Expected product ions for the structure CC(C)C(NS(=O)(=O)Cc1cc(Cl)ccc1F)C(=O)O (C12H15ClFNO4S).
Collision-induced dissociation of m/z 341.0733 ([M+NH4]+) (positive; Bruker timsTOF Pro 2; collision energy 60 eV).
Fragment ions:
96.9842;8
107.0293;50
116.9913;9
122.9994;10
143.0056;100
Collision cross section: 175.4
